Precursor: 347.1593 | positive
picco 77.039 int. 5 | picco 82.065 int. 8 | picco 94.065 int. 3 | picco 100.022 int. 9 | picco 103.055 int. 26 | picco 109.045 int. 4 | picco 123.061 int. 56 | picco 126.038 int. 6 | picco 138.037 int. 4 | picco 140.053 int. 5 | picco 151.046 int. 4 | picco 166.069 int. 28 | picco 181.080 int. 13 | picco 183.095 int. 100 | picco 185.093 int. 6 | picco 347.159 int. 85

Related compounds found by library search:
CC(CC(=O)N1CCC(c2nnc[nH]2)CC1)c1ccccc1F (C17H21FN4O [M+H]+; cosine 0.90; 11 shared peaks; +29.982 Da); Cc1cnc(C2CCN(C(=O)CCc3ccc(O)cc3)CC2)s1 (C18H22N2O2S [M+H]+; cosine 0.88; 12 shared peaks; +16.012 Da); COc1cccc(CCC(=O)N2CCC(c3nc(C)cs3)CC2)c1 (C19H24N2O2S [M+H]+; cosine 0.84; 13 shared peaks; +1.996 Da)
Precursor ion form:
[M+H]+
What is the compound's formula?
C19H23FN2OS
Canonical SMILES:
Cc1csc(C2CCN(C(=O)CC(C)c3ccc(F)cc3)CC2)n1
Which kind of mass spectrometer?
Bruker timsTOF Pro 2
Collision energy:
20/40/60 eV combined
CCS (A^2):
172.9
